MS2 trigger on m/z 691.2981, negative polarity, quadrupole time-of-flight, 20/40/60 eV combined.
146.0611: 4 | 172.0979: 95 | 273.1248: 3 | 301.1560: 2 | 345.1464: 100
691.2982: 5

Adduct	[2M-H]-
Neutral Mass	346.1529
Formula	C18H22N2O5
Precursor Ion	C36H43N4O10-
Groups	carboxylic acid; amide; lactam; benzene ring
Smiles	O=C(O)CCN(C(=O)C1CNC(=O)c2ccccc21)C1CCOCC1
